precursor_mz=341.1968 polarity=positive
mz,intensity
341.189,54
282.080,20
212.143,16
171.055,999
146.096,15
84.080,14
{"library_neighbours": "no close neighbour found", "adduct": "[M+H]+", "neutral_mass": "340.1899", "formula": "C19H24N4O2", "smiles": "CC(C)(C)C(=O)N1CCN(C(=O)c2ccccc2-n2cccn2)CC1", "instrument": "Orbitrap ID-X", "collision_energy": "15% (normalized)"}
